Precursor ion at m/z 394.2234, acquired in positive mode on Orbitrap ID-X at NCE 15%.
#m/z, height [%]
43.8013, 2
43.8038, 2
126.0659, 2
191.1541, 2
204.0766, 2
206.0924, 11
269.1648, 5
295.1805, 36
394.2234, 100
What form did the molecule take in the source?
[M+H]+
Formula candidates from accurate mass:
C22H27N5O2 (-0.9 ppm), C19H33F2NO3S (+3.1 ppm), C19H28FN5O3 (-3.8 ppm); 23 CHNOPSFCl formulas within 5 ppm
Based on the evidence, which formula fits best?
C22H27N5O2
Major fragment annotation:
206.0924 C10H12N3O2+
Output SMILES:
Cc1nc2cc(=O)[nH]n2c(C)c1CC(=O)N1CCN(CCc2ccccc2)CC1
